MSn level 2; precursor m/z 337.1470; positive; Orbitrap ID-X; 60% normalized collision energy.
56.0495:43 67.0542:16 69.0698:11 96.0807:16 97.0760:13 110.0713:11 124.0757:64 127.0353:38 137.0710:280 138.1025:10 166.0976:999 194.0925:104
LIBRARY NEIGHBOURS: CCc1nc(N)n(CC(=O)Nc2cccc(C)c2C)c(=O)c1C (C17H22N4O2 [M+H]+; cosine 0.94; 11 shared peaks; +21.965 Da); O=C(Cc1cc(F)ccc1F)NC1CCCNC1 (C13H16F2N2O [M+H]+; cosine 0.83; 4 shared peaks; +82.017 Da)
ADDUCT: [M+H]+
CANDIDATE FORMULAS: C16H18F2N4O2 (-0.2 ppm), C21H21ClN2 (+1.2 ppm), C11H19ClF2N8 (+2.4 ppm), C19H20N4S (-3.4 ppm), C15H22F2O6 (+3.8 ppm); 29 CHNOPSFCl formulas within 5 ppm
FORMULA: C16H18F2N4O2
